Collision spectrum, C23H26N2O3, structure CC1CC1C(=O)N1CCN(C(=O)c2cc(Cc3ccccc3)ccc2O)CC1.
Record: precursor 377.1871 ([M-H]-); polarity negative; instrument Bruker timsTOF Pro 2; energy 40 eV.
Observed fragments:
98.0618 ... 0.23 "C5H8NO-"
99.0456 ... 0.51
124.0763 ... 0.06 "C7H10NO-"
167.1190 ... 0.23 "C9H15N2O-"
183.0820 ... 0.47 "C13H11O-"
208.0773 ... 0.30 "C14H10NO-"
225.0926 ... 0.12 "C15H13O2-"
252.1030 ... 1.00 "C16H14NO2-"
277.1354 ... 0.37 "C18H17N2O-"
295.1465 ... 0.19 "C18H19N2O2-"
351.1723 ... 0.15 "C21H23N2O3-"
377.1880 ... 0.09 "C23H25N2O3-"
Collision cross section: 206.3
